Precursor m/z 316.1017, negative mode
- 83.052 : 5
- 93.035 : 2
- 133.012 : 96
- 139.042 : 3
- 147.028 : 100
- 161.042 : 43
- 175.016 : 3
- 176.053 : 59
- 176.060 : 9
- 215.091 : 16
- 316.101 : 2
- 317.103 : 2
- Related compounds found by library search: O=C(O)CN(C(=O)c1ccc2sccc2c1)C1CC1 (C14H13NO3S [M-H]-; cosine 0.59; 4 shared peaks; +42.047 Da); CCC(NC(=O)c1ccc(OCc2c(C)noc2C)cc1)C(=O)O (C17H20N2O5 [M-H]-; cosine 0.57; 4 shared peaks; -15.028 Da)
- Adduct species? [M-H]-
- Candidate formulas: C15H13F2N5O (+0.5 ppm), C17H19NO3S (+1.3 ppm), C12H20ClN5OS (+4.0 ppm); 48 CHNOPSFCl formulas within 10 ppm
- Top-ranked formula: C17H19NO3S
- Label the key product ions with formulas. 176.053 C10H10NS-; 161.042 C10H9S-; 147.028 C9H7S-; 133.012 C8H5S-; 83.052 C5H7O-
- What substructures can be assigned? carboxylic acid, amide, benzene ring, thiophene
- Report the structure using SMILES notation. CN(Cc1csc2ccccc12)C(=O)C1CCC(C(=O)O)C1
- What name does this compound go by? rac-(1R,3S)-3-{[(1-benzothiophen-3-yl)methyl](methyl)carbamoyl}cyclopentane-1-carboxylic acid
- Instrument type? Bruker timsTOF Pro 2
- Energy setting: 40 eV
- CCS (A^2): 176.7
